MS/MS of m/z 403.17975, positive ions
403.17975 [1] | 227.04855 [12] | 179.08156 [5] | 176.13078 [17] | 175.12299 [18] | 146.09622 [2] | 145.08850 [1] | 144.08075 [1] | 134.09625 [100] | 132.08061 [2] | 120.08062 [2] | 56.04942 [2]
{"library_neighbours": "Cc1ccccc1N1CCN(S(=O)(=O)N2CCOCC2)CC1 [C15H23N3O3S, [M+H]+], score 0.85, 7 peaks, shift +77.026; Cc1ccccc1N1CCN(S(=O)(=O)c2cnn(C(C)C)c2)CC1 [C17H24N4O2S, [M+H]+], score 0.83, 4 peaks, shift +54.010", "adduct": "[M+H]+", "formula": "C20H26N4O3S", "name": "2-METHYL-8-{[4-(2-METHYLPHENYL)PIPERAZIN-1-YL]SULFONYL}-1H,2H,3H,4H,5H-PYRROLO[1,2-A][1,4]DIAZEPIN-1-ONE", "smiles": "C1CN(c2ccccc2C)CCN1S(=O)(=O)c1cc2n(c1)CCCN(C)C2=O", "instrument": "Orbitrap ID-X", "collision_energy": "NCE 45"}
